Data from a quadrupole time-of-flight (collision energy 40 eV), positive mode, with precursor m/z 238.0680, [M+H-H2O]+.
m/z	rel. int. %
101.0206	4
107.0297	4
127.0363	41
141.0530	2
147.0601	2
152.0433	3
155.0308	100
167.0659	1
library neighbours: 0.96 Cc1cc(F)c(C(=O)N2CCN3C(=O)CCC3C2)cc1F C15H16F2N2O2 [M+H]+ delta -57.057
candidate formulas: C12H11F2NO3 (+2.3 ppm), C9H16Cl2FN3 (+3.0 ppm), C7H15ClFN5S (-3.1 ppm), C10H13F4NS (+3.2 ppm), C7H12ClF2N5O (+5.7 ppm); 17 CHNOPSFCl formulas within 10 ppm
formula: C12H11F2NO3
smiles: Cc1cc(F)c(C(=O)NC2(C(=O)O)CC2)cc1F
